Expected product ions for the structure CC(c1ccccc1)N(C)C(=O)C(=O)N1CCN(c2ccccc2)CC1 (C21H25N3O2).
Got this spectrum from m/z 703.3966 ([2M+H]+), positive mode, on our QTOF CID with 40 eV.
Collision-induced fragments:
| m/z | rel. int. | ion |
|---|---|---|
| 248.138 | 100 | C13H18N3O2+ |
| 105.069 | 12 | C8H9+ |
| 352.202 | 12 | C21H26N3O2+ |
| 106.075 | 8 |  |
CCS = 272.5
